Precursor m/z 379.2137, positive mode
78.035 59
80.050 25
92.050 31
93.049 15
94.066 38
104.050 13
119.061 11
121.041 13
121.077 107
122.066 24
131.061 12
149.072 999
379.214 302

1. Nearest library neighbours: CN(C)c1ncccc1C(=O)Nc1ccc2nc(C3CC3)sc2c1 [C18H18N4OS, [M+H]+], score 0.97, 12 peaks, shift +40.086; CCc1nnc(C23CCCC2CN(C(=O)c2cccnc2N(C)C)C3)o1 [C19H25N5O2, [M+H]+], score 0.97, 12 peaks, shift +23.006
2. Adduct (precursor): [M+H]+
3. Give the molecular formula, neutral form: C22H26N4O2
4. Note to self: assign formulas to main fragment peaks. 149.072 C8H9N2O+, 121.077 C7H9N2+, 94.066 C6H8N+, 92.050 C6H6N+, 78.035 C5H4N+
5. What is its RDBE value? 12
6. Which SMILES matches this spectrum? COc1ccc2[nH]cc(C3CCN(C(=O)c4cccnc4N(C)C)CC3)c2c1
7. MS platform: Bruker timsTOF Pro 2
8. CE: stepped 20/40/60 eV
9. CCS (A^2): 199.2
